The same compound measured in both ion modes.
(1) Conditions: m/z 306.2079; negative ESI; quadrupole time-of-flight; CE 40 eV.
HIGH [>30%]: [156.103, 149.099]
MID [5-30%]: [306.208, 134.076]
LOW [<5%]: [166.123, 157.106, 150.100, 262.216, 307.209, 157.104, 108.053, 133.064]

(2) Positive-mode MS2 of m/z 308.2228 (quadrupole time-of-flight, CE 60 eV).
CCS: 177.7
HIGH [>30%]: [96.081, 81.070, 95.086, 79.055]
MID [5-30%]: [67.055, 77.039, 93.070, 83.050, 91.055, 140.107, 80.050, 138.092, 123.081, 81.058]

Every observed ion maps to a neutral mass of 307.2152 from 306.2079 as [M-H]-; 307.2155 from 308.2228 as [M+H]+.
{"formula": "C18H29NO3", "fragments": "from the [M+H]+ precursor, 96.081 C6H10N+; 95.086 C7H11+; 81.070 C6H9+; 79.055 C6H7+; 67.055 C5H7+", "smiles": "CC(C)=CC1C(C(=O)N2CCCC(CCC(=O)O)C2)C1(C)C"}
